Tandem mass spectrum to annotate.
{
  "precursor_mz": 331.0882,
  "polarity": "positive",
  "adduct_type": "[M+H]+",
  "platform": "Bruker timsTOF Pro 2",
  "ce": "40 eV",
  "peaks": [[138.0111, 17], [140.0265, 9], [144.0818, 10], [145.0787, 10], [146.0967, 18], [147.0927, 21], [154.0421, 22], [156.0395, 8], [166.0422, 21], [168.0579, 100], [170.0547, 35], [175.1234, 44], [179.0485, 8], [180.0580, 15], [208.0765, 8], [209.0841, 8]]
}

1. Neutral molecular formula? C14H19ClN2O3S
2. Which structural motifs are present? aniline nitrogen, sulfonamide, benzene ring, aryl chloride
3. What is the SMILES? O=S(=O)(C1COC1)N1CCCN(c2ccccc2Cl)CC1
